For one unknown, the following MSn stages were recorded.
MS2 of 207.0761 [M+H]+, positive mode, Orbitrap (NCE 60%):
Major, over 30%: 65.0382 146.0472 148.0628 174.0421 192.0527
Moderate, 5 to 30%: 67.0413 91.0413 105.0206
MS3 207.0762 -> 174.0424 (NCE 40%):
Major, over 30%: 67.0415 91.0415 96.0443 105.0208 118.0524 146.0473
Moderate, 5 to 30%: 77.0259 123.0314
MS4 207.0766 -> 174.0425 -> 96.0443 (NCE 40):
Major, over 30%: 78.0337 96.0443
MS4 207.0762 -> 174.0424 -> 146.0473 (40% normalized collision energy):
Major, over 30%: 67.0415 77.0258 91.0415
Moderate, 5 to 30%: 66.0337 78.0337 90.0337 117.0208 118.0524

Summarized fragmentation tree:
C10H11N2O3+ -(CH5O)-> C9H6N2O2+ -(CO)-> C8H6N2O+
Question: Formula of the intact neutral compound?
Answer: C10H10N2O3
Question: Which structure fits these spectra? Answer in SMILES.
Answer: CN(C)c1nc2cccc(C(=O)O)c2o1
